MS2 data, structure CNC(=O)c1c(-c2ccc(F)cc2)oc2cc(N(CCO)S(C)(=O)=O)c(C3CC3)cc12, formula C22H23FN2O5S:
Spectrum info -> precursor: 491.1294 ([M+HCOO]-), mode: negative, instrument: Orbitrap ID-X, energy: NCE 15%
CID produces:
mass_to_charge 445.1235; height 1.00; annotation C22H22FN2O5S-
mass_to_charge 324.1029; height 0.25
mass_to_charge 44.9978; height 0.23
mass_to_charge 388.1012; height 0.13
mass_to_charge 312.1024; height 0.12
mass_to_charge 367.1450; height 0.08; annotation C21H20FN2O3-
mass_to_charge 491.1284; height 0.03
